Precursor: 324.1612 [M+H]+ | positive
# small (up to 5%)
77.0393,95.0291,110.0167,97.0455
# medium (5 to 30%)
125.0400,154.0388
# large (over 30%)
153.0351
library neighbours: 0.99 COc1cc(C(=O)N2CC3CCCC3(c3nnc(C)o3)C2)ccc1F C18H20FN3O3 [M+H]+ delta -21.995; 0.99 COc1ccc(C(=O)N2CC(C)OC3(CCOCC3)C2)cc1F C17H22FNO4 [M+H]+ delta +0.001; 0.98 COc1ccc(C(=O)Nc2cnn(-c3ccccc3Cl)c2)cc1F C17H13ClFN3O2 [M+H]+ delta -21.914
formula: C17H22FNO4
fragments: 153.0351 C8H6FO2+; 125.0400 C7H6FO+
smiles: CCOC(=O)C1(NC(=O)c2ccc(OC)c(F)c2)CCCCC1
instrument: Bruker timsTOF Pro 2
collision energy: 40 eV
ccs: 193.4
